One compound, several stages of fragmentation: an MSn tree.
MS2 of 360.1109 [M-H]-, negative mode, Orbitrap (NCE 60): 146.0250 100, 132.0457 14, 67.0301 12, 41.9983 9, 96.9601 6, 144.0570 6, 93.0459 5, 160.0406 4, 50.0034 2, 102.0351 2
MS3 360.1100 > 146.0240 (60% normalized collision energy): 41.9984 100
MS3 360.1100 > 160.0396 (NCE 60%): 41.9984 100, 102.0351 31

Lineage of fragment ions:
C19H14N5O3- -(C11H10N4O)-> C8H4NO2-
C19H14N5O3- -(C10H8N4O)-> C9H6NO2-
Write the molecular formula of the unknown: C19H15N5O3
In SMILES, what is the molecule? c1ccc(CNC(=O)CN2C(=O)c3ccccc3C2=O)c(-n2ccnc2)n1
